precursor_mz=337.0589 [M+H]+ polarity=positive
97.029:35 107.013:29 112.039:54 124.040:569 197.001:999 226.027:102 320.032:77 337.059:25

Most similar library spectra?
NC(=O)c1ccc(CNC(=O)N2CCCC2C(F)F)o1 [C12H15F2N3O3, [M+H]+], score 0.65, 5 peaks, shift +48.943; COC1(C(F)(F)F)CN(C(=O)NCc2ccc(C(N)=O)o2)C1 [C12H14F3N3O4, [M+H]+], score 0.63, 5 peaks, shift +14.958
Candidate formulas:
C21H11ClF2 (-0.3 ppm), C15H13ClN2O5 (+1.0 ppm), C10H18F2O6S2 (+1.0 ppm), C12H17Cl2F3O3 (+2.8 ppm), C9H22ClN2O3PS2 (+5.4 ppm); 111 CHNOPSFCl formulas within 10 ppm
From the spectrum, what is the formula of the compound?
C15H13ClN2O5
Key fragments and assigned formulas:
320.032 C15H11ClNO5+, 226.027 C10H9ClNO3+, 197.001 C9H6ClO3+, 124.040 C6H6NO2+, 112.039 C5H6NO2+
Characteristic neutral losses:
H3N (ammonia) to 320.032
Moieties:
amide; benzene ring; furan; aryl chloride
Compound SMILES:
NC(=O)c1coc(CNC(=O)c2cc(Cl)c3c(c2)OCCO3)c1
Which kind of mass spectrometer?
Bruker timsTOF Pro 2
Collision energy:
20 eV
Collision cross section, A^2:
183.2
